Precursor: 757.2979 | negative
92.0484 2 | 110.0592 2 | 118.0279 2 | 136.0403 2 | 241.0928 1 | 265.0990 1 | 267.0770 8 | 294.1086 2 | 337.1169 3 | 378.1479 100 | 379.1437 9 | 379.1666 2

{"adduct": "[2M-H]-", "neutral_mass": "379.1532", "formula": "C21H21N3O4", "precursor_ion": "C42H41N6O8-", "fragments": "378.1479 C21H20N3O4-, 267.0770 C15H11N2O3-", "rdbe": "13", "groups": "amide; methoxy; benzene ring", "smiles": "COc1cccc(NC(=O)c2cccc(NC(=O)Cc3c(C)noc3C)c2)c1", "name": "3-[2-(3,5-dimethyl-1,2-oxazol-4-yl)acetamido]-N-(3-methoxyphenyl)benzamide", "instrument": "Bruker timsTOF Pro 2", "collision_energy": "20/40/60 eV combined", "ccs": "273.2"}
